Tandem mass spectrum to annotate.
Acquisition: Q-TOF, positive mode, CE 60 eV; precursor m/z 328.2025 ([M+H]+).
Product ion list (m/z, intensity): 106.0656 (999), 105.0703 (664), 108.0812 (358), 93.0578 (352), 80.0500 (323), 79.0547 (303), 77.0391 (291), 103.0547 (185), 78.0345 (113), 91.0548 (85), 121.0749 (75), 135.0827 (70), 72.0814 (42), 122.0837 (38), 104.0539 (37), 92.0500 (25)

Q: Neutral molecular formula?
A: C19H25N3O2
Q: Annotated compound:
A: 3-ethyl-1-[(2-methoxy-4-methylphenyl)methyl]-3-[1-(pyridin-3-yl)ethyl]urea
Q: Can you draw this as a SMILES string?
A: CCN(C(=O)NCc1ccc(C)cc1OC)C(C)c1cccnc1
